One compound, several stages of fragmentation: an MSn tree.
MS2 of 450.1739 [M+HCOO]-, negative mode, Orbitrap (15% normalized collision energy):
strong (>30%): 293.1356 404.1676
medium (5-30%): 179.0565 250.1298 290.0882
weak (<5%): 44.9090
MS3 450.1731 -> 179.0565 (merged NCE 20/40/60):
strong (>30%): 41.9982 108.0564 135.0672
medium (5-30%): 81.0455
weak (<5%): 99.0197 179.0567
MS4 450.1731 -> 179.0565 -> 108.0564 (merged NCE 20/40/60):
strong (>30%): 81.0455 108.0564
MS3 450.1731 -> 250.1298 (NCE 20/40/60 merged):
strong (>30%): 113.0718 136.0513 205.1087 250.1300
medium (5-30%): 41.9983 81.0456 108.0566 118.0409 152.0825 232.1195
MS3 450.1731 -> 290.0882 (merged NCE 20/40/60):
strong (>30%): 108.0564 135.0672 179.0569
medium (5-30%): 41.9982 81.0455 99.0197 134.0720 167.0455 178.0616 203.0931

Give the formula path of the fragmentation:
C18H24N7O7- -(C6H12N2O3)-> C12H12N5O4-
1. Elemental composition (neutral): C17H23N7O5
2. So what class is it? Organic acids and derivatives > Carboxylic acids and derivatives > Amino acids, peptides, and analogues
3. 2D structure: CN1C(=O)CC(C(=O)NC(Cc2cnc[nH]2)C(=O)N2CCCC2C(N)=O)NC1=O
4. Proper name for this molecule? Taltirelin
